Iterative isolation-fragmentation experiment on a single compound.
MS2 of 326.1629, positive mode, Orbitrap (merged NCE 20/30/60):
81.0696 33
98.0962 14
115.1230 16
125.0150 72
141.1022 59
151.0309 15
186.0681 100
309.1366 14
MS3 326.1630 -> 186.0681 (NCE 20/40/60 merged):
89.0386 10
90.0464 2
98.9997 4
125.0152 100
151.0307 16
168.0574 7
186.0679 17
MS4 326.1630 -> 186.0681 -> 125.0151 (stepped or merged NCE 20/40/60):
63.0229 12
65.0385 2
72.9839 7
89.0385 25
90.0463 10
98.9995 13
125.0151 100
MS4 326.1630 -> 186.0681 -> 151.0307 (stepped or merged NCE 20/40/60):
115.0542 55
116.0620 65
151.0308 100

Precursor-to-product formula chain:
C16H25ClN3O2+ -(C7H12N2O)-> C9H13ClNO+ -(C2H7NO)-> C7H6Cl+
C16H25ClN3O2+ -(C7H12N2O)-> C9H13ClNO+ -(H5NO)-> C9H8Cl+
Ion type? [M+H]+
Molecular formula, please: C16H24ClN3O2
Which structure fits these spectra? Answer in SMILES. NC1CCCC1CNC(=O)NCC(CO)c1ccc(Cl)cc1
